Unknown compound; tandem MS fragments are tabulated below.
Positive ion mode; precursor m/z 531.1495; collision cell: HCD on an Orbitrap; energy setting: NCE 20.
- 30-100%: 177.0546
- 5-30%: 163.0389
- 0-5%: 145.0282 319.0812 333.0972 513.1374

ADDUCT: [M+H]+
FORMULA: C26H26O12
CLASS: Organic oxygen compounds / Organooxygen compounds
NAME: 4-Caffeoyl-5-feruloylquinic acid
SMILES: COc1cc(C=CC(=O)OC2CC(O)(C(=O)O)CC(O)C2OC(=O)C=Cc2ccc(O)c(O)c2)ccc1O
MAIN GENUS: Coffea
